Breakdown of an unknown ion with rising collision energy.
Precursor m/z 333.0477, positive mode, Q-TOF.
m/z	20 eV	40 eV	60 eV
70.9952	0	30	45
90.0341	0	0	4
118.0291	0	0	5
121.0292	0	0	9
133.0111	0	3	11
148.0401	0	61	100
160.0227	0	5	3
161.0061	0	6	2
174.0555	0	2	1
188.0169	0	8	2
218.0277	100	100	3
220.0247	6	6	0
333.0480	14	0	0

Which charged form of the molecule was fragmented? [M+H]+. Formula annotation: C14H12N4O2S2. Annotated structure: Cn1cnnc1SCc1csc(-c2ccc3c(c2)OCO3)n1.
